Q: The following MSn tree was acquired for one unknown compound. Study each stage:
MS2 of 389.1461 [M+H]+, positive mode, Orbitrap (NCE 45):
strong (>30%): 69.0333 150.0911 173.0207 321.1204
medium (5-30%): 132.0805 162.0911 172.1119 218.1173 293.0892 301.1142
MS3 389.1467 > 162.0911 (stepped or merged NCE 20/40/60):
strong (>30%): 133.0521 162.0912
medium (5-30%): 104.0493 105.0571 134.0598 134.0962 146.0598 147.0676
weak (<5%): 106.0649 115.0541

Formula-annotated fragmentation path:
C21H20F3N2O2+ -(C11H8F3NO)-> C10H12NO+
Formula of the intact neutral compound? C21H19F3N2O2
Structure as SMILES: O=C(Nc1ccc2c(c1)N(C(=O)C1CC1)CCC2)c1ccc(C(F)(F)F)cc1
